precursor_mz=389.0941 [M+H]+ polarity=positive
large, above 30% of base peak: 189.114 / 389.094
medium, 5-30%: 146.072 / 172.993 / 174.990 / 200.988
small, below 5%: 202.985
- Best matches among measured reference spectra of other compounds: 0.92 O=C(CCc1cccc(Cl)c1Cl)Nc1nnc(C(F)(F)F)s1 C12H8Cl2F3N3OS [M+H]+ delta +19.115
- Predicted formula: C19H18Cl2N4O
- Assigned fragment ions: 200.988 C9H7Cl2O+, 189.114 C10H13N4+, 172.993 C8H7Cl2+, 146.072 C8H8N3+
- What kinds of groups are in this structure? amide, nitrile, benzene ring, pyridine, piperazine, aryl chloride
- Structure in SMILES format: C1CN(c2cc(C#N)ccn2)CCN1C(=O)CCc1cccc(Cl)c1Cl
- Compound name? 2-{4-[3-(2,3-dichlorophenyl)propanoyl]piperazin-1-yl}pyridine-4-carbonitrile
- Which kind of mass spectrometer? Bruker timsTOF Pro 2
- CE: 20 eV
- CCS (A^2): 181.8
